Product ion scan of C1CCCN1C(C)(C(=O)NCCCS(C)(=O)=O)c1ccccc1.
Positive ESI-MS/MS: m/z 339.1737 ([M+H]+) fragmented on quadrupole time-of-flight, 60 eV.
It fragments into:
strong (>30%): 103.0544 [C8H7+]
medium (5-30%): 174.1282 [C12H16N+] 77.0386 [C6H5+] 72.0807 [C4H10N+] 132.0808 [C9H10N+] 91.0543 121.0320 [C4H9O2S+]
weak (<5%): 146.0962 [C10H12N+] 160.1120 [C11H14N+]
CCS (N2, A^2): 175.9
